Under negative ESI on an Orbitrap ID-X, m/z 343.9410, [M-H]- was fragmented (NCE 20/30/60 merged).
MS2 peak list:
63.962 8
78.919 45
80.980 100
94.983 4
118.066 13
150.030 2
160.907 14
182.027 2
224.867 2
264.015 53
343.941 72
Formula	C12H12BrNO2S2
Smiles	O=S(=O)(NC(C)c1ccccc1)c1ccc(Br)s1
Name	5-bromo-N-(1-phenylethyl)thiophene-2-sulfonamide
